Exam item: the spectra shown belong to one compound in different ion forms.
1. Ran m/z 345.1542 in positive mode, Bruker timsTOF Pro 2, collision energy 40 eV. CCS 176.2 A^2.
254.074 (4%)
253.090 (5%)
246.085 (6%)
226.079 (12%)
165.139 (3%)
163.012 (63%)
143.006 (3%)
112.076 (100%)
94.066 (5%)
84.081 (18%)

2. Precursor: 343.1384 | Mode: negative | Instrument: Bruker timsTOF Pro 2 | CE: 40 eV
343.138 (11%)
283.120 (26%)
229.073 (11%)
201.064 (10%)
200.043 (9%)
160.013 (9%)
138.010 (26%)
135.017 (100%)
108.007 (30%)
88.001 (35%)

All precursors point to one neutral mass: 344.1469 from 345.1542 as [M+H]+; 344.1457 from 343.1384 as [M-H]-.
Give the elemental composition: C15H19F3N4O2
Fragment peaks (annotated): from the [M-H]- precursor, 283.120 C15H15N4O2-; 200.043 C8H5F3N3-; 160.013 C5HF3N3-; 138.010 C5HFN3O-; 135.017 C4H2F3N2-
SMILES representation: O=C(NCC1CC1)C1CCCN(C(=O)c2[nH]ncc2C(F)(F)F)C1
